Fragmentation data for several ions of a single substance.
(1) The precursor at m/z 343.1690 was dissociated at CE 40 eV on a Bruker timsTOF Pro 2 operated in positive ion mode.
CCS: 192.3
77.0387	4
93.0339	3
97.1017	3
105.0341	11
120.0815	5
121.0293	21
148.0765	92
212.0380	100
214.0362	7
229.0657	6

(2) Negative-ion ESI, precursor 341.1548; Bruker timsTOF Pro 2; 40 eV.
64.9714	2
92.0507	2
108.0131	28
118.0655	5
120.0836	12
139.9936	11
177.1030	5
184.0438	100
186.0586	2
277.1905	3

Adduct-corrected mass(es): 342.1617 from 343.1690 as [M+H]+; 342.1621 from 341.1548 as [M-H]-.
Chemical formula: C16H26N2O4S. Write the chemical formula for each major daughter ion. from the [M-H]- precursor, 184.0438 C8H10NO2S-, 139.9936 C6H4O2S-, 118.0655 C8H8N-, 108.0131 C2H6NO2S-. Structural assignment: CCNS(=O)(=O)c1ccc(C(=O)NCC(O)CC(C)(C)C)cc1.
